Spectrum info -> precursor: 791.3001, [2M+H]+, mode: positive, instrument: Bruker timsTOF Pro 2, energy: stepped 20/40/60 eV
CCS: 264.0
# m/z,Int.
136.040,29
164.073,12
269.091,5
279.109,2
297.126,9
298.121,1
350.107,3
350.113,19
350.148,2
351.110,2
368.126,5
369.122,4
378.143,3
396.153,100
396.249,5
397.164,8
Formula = C19H20F3N3O3
Smiles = CCOc1nc(C)ccc1C(=O)Nc1cc(C(=O)NCC(F)(F)F)ccc1C
